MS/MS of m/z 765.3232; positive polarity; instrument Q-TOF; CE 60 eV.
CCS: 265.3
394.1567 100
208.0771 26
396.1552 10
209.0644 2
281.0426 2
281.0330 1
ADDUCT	[2M+Na]+
FORMULA	C20H25N3O2S
GROUPS	amide; thioether; benzene ring; piperidine; pyrimidine
NAME	2-{[2-(2-ethylpiperidin-1-yl)-2-oxoethyl]sulfanyl}-3-(prop-2-en-1-yl)-3,4-dihydroquinazolin-4-one
SMILES	C=CCn1c(SCC(=O)N2CCCCC2CC)nc2ccccc2c1=O
